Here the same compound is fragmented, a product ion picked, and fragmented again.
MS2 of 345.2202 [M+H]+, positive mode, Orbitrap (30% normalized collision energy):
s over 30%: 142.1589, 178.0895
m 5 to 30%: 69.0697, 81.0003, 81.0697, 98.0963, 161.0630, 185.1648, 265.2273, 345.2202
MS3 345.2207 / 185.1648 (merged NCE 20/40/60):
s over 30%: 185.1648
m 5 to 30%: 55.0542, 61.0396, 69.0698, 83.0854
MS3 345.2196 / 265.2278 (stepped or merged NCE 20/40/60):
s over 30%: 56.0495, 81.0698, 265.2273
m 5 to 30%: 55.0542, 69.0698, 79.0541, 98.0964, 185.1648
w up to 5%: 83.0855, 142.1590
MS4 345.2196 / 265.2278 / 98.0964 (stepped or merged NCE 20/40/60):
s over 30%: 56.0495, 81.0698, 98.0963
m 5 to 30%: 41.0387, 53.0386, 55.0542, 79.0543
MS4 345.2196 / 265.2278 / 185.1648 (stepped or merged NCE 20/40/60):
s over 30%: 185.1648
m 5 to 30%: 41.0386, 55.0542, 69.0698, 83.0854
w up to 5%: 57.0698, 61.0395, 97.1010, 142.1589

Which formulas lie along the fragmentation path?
C17H33N2O3S+, minus C7H12O2S gives C10H21N2O+
C17H33N2O3S+, minus CH4O2S gives C16H29N2O+, minus C10H17NO gives C6H12N+
C17H33N2O3S+, minus CH4O2S gives C16H29N2O+, minus C6H8 gives C10H21N2O+
FORMULA	C17H32N2O3S
SMILES	CC1CCCCC1CCNC(=O)NC1CCCC(S(C)(=O)=O)C1
